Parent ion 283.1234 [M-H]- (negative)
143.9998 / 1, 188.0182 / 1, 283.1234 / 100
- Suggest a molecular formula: C12H20N4O2S
- Ring/double-bond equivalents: 5
- Groups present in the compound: primary amine; sulfonamide; pyrrolidine; pyrazole
- Candidate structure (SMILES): Cc1[nH]ncc1S(=O)(=O)N1CC2CCCC(N)C2C1
- MS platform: Orbitrap ID-X
- Collision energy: 20% (normalized)
